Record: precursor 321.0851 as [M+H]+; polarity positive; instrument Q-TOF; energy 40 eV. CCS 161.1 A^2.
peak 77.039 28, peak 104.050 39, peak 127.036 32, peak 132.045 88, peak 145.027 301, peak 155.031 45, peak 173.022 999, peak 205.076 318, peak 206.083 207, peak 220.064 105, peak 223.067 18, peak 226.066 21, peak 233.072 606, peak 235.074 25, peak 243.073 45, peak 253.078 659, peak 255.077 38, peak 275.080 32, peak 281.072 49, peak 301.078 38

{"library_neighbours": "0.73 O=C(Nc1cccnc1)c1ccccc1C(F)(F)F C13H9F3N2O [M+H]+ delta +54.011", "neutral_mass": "320.0773", "formula": "C16H11F3N2O2", "precursor_ion": "C16H12F3N2O2+", "fragments": "220.064 C14H8N2O+, 206.083 C14H10N2+, 205.076 C14H9N2+, 173.022 C8H4F3O+, 145.027 C7H4F3+", "smiles": "O=C1CN(C(=O)c2ccccc2C(F)(F)F)c2ccccc2N1", "name": "4-[2-(trifluoromethyl)benzoyl]-1,2,3,4-tetrahydroquinoxalin-2-one"}
